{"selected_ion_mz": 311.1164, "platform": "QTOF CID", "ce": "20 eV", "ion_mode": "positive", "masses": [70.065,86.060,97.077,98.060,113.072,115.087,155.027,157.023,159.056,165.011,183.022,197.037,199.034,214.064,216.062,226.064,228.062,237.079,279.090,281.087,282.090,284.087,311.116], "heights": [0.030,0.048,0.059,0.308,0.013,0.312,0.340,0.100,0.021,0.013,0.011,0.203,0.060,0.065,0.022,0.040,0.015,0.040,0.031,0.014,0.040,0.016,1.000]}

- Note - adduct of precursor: [M+H]+
- What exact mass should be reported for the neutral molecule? 310.1084
- Which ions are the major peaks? 282.090 C14H17ClNO3+; 214.064 C10H13ClNO2+; 197.037 C10H10ClO2+; 155.027 C8H8ClO+; 115.087 C5H11N2O+; 98.060 C5H8NO+; 97.077 C5H9N2+; 86.060 C4H8NO+
- Proposed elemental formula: C15H19ClN2O3
- Sum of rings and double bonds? 7
- Structure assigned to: methyl (3S)-3-(4-chlorophenyl)-3-[(pyrrolidin-3-yl)formamido]propanoate
- Connectivity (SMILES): c1cc(Cl)ccc1C(CC(=O)OC)NC(=O)C1CCNC1
